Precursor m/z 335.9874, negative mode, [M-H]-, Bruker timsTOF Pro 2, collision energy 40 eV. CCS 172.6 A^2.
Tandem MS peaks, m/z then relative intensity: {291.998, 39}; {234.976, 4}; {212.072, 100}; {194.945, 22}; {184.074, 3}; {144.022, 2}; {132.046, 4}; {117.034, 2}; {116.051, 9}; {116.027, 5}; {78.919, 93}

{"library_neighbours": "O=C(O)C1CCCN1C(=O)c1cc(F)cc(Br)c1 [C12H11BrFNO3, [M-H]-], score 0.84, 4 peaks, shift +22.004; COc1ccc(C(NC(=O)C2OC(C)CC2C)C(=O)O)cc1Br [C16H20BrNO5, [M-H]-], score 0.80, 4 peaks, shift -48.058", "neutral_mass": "336.9950", "formula": "C14H12BrNO4", "precursor_ion": "C14H11BrNO4-", "fragments": "291.998 C13H11BrNO2-, 212.072 C13H10NO2-, 194.945 C8H4BrO-, 132.046 C8H6NO-, 116.051 C8H6N-, 116.027 C8H4O-, 78.919 Br-", "neutral_losses": "CO2 (carbon dioxide) to 291.998", "rdbe": "9", "smiles": "O=C(O)C1CCCN1C(=O)c1cc2cccc(Br)c2o1"}
